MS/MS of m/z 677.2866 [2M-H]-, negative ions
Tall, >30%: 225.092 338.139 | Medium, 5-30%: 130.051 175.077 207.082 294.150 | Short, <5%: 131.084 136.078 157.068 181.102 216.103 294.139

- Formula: C20H21NO4
- Write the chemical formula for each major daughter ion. 338.139 C20H20NO4-, 294.150 C19H20NO2-, 207.082 C15H11O-, 175.077 C11H11O2-, 130.051 C5H8NO3-
- Structural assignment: O=C(O)C1COCCN1C(=O)CC(c1ccccc1)c1ccccc1
- Compound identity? 4-(3,3-diphenylpropanoyl)morpholine-3-carboxylic acid
- Instrument: Bruker timsTOF Pro 2
- Which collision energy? 40 eV
- CCS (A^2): 253.3
